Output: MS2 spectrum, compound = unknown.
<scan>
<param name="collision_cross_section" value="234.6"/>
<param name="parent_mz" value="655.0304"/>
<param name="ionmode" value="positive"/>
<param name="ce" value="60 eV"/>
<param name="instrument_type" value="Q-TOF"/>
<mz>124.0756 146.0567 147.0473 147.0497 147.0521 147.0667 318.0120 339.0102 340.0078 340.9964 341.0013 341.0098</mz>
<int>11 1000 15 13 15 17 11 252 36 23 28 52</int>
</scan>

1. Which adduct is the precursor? [2M+Na]+
2. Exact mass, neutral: 316.0197
3. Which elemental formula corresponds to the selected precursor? C22H20Cl2F2N8NaO4S2+
4. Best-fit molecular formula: C11H10ClFN4O2S
5. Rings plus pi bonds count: 8
6. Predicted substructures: sulfonamide; benzene ring; aryl fluoride; aryl chloride
7. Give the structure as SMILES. O=S(=O)(c1cc(F)ccc1Cl)N1CCCn2ncnc21
